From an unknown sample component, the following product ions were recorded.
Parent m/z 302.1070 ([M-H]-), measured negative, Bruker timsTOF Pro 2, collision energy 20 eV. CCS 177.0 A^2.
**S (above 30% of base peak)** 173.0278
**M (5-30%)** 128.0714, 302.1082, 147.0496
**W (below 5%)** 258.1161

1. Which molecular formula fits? C13H21NO5S
2. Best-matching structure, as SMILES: O=C(O)CC1CCCN1C(=O)CS(=O)(=O)C1CCCC1
3. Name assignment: 2-{1-[2-(cyclopentanesulfonyl)acetyl]pyrrolidin-2-yl}acetic acid
